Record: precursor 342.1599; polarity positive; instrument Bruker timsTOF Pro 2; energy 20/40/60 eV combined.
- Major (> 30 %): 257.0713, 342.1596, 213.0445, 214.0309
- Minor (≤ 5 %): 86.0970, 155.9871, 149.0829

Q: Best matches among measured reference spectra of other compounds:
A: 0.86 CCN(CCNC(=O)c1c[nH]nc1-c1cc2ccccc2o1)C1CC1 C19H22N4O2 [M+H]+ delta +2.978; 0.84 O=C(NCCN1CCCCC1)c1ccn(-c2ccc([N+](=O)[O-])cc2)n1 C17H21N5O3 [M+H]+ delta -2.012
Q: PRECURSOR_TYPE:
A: [M+H]+
Q: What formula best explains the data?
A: C14H23N5O3S
Q: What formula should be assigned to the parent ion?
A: C14H24N5O3S+
Q: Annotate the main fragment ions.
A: 257.0713 C9H13N4O3S+; 213.0445 C7H9N4O2S+
Q: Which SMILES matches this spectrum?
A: CN1CCN(C(=O)c2cc3n(n2)CCN(C)S3(=O)=O)C(C)(C)C1
